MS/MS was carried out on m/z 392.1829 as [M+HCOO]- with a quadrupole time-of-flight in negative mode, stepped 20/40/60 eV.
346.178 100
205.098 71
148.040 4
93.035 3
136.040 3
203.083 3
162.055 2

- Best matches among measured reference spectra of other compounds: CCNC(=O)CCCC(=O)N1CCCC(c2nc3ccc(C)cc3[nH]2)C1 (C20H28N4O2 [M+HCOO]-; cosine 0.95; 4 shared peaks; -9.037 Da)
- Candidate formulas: C18H25N3O4 (+0.5 ppm), C18H31ClFNS (-0.8 ppm), C13H28F3N3O2S (-2.1 ppm), C9H24F3N9S (+5.6 ppm); 35 CHNOPSFCl formulas within 10 ppm
- Molecular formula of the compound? C18H25N3O4
- Write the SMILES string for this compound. CC(NC(=O)N1CCN(C(=O)c2cccc(O)c2)CC1)C1CCCO1
